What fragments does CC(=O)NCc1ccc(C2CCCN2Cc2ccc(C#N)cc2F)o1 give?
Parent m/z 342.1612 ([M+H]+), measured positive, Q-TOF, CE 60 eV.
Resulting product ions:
77.0396, 10; 79.0551, 2; 91.0551, 5; 103.0549, 3; 105.0707, 4; 107.0300, 10 [C7H4F+]; 107.0501, 9; 121.0657, 5; 134.0409, 100 [C8H5FN+]
